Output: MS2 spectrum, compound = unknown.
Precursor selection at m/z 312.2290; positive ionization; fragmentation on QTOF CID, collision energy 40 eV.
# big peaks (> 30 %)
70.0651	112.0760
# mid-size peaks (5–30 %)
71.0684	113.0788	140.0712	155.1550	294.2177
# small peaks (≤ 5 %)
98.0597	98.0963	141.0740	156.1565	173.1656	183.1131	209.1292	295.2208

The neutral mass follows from [M+H]+ as 312.2290 - 1.0073 = 311.2217 Da.
10 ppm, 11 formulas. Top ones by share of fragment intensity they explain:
C9H29N9OS +0.5 ppm, 46%
C16H29N3O3 +2.7 ppm, 90%
C10H30N7O2P +6.0 ppm, 49%
C9H26FN9O2 +7.6 ppm, 49%
C16H29N3O3 (+2.7 ppm, RDBE 4) gives the best fit to the product ions.
Product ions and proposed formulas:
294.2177 C16H28N3O2+, loss of water (H2O)
155.1550 C9H19N2+, loss of C7H11NO3
140.0712 C7H10NO2+, loss of C9H20N2O
112.0760 C6H10NO+, loss of C10H20N2O2
70.0651 C4H8N+, loss of C12H22N2O3; pyrrolinium (proline/pyrrolidine immonium)
Structure: CC(=O)N1CCCC1C(=O)N1CCCN(CC(C)(C)O)CC1 (C16H29N3O3).
